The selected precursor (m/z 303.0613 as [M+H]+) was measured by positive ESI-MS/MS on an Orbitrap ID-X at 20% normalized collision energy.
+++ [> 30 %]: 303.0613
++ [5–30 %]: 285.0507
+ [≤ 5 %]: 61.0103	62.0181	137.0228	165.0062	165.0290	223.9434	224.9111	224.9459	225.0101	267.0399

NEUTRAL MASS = 302.0539
PRECURSOR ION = C14H11N2O6+
FRAGMENTS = 285.0507 C14H9N2O5+
NEUTRAL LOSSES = H2O (water) to 285.0507
FORMULA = C14H10N2O6
RDBE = 11
CLASS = Azobenzenes
GROUPS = carboxylic acid; phenol; benzene ring
NAME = Olsalazine
SMILES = C(=O)(O)c1cc(N=Nc2ccc(O)c(C(=O)O)c2)ccc1O
